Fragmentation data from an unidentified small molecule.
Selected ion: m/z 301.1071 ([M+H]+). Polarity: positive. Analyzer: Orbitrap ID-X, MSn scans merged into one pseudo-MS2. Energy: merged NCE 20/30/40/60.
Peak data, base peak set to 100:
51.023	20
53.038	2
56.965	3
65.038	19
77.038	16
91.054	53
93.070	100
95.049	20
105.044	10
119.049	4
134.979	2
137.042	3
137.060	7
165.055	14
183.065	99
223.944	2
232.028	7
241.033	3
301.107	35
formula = C17H16O5
smiles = C(OC(=O)C1C2CC3OC(=O)C1C3C2)C(=O)c1ccccc1
